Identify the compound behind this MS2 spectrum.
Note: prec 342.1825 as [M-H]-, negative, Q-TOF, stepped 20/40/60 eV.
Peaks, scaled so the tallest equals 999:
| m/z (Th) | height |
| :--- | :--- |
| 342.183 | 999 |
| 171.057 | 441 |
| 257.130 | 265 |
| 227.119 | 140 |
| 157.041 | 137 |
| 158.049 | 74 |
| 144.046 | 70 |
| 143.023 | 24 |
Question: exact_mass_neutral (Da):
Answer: 343.1896
Question: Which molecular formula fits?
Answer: C19H25N3O3
Question: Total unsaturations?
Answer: 9
Question: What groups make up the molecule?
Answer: amide; alcohol; methoxy; tertiary amine; nitrile; benzene ring; piperidine
Question: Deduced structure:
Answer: COc1ccc(CN2CCC(C(O)C(=O)NC3CC3)CC2)cc1C#N
